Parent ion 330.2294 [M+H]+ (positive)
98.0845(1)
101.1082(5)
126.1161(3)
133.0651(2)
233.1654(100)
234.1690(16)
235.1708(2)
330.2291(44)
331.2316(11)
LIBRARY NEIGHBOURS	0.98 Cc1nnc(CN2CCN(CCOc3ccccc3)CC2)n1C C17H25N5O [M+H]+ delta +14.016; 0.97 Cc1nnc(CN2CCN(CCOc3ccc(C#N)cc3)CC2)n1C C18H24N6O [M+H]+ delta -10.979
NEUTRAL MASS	329.2216
FORMULA	C18H27N5O
FRAGMENTS	233.1654 C14H21N2O+; 101.1082 C5H13N2+
SMILES	Cc1cccc(OCCN2CCN(Cc3nnc(C)n3C)CC2)c1
INSTRUMENT	Bruker timsTOF Pro 2
COLLISION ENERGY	20 eV
CCS	181.6
